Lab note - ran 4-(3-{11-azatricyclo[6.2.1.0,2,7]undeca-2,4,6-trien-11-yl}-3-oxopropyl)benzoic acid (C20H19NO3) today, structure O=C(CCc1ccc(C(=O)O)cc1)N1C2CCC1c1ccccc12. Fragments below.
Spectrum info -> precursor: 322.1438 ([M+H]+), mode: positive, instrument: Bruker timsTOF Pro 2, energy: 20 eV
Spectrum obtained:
mz 105.070 abund 7; mz 129.070 abund 62; mz 131.050 abund 5; mz 133.065 abund 3; mz 149.060 abund 34; mz 150.092 abund 2; mz 176.071 abund 100; mz 194.081 abund 69; mz 322.144 abund 3.
CCS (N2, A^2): 177.6
